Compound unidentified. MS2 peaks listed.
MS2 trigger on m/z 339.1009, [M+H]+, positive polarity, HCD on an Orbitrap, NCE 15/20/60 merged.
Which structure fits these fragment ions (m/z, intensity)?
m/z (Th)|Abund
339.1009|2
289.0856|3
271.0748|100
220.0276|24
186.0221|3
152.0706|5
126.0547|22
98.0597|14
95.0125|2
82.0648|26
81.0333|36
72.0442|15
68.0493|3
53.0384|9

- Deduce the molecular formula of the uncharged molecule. C15H18N2O5S
- Candidate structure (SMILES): CN(C)C(=O)c1ccc(S(=O)(=O)N(Cc2ccco2)C2CC2)o1
